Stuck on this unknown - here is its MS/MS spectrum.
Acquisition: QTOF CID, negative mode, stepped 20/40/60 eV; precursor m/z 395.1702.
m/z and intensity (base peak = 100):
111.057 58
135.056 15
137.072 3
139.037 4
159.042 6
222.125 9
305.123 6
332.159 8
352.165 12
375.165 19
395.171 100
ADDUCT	[M-H]-
FORMULA	C19H23F3N4O2
SMILES	CC(C)c1nc(C2(NC(=O)NC(c3ccccc3)C(F)(F)F)CCCC2)no1
